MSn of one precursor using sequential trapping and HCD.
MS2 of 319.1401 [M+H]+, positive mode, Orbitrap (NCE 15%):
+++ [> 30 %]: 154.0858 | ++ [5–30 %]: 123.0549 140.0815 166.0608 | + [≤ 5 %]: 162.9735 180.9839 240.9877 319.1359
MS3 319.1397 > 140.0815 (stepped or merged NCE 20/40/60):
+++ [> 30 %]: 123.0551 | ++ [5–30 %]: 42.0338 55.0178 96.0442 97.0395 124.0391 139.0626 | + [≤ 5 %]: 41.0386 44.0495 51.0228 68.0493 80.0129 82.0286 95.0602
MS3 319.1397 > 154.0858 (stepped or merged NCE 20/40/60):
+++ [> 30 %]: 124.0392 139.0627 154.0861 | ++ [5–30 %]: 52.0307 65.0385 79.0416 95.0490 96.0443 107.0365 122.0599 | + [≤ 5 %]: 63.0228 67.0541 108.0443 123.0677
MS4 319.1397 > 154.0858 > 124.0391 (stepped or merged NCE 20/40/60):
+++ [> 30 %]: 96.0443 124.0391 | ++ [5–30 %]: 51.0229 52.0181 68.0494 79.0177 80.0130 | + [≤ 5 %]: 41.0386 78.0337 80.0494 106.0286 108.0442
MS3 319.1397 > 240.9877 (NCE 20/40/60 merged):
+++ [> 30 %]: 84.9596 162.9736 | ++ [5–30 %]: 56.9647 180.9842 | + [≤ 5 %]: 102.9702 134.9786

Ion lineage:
C15H19N4O4+ -(C9H9NO3)-> C6H10N3O+
C15H19N4O4+ -(C7H7N3O2)-> C8H12NO2+ -(C2H6)-> C6H6NO2+
{"formula": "C15H18N4O4", "smiles": "COc1ccc(NC(=O)NCCn2ncccc2=O)c(OC)c1"}
